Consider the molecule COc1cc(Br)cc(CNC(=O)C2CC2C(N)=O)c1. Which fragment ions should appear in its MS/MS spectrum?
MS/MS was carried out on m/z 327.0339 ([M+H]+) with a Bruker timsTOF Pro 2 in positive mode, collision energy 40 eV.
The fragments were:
90.047 2 C7H6+
91.054 4 C7H7+
92.062 3 C7H8+
112.040 5 C5H6NO2+
120.058 4 C8H8O+
168.965 10 C7H6Br+
198.976 100 C8H8BrO+
